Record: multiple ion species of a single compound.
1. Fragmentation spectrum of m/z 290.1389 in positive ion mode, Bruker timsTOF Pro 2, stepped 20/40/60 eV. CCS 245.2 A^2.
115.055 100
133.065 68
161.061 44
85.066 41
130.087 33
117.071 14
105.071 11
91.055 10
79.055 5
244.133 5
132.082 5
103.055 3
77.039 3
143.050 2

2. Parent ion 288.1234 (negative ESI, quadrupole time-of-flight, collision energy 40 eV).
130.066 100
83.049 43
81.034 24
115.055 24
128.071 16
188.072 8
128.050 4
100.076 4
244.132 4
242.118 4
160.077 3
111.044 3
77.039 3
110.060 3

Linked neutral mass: 289.1316 from 290.1389 as [M+H]+; 289.1307 from 288.1234 as [M-H]-
FORMULA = C16H19NO4
FRAGMENTS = from the [M-H]- precursor, 130.066 C9H8N-, 128.071 C6H10NO2-, 115.055 C9H7-, 83.049 C5H7O-, 81.034 C5H5O-
SMILES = O=C(NC1(C(=O)O)CCc2ccccc21)C1CCCCO1
